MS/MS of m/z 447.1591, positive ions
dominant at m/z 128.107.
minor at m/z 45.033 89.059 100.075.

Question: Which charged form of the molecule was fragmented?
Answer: [M+H]+
Question: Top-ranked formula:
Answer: C22H24ClFN4O3
Question: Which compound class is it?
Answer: Benzodiazines
Question: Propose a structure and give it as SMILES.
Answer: COc1cc2ncnc(Nc3ccc(F)c(Cl)c3)c2cc1OCCCN1CCOCC1
Question: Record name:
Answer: Gefitinib
Question: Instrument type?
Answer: Orbitrap ID-X
Question: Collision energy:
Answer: NCE 30
